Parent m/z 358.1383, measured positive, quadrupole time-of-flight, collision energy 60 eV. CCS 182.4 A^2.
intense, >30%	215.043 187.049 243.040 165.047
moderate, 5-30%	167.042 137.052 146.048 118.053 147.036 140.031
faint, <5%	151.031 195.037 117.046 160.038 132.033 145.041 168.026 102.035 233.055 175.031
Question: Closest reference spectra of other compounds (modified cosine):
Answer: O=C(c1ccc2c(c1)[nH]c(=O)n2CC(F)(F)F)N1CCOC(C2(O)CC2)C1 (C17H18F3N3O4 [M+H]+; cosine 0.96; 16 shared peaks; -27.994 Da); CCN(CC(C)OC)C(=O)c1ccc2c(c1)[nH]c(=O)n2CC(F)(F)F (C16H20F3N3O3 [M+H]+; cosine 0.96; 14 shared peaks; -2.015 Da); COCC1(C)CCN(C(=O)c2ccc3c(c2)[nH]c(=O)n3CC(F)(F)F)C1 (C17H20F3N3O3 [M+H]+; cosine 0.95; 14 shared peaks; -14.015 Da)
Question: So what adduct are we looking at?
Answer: [M+H]+
Question: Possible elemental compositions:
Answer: C11H16FN9O4 (+0.3 ppm), C9H18F3N9OS (+0.9 ppm), C16H18F3N3O3 (+2.8 ppm), C18H19N3O5 (-4.1 ppm), C9H15F4N9O2 (+7.1 ppm); 75 CHNOPSFCl formulas within 10 ppm
Question: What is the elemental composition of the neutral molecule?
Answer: C16H18F3N3O3
Question: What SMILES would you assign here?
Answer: C(=O)(c1ccc2c(c1)[nH]c(=O)n2CC(F)(F)F)N(C)CC1CCCO1
